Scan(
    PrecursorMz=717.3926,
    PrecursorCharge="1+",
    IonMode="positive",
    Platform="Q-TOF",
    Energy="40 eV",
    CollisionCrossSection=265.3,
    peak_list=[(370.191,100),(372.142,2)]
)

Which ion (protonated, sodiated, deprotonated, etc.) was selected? [2M+Na]+
Formula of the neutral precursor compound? C19H26FN3O2
double_bond_equivalents: 8
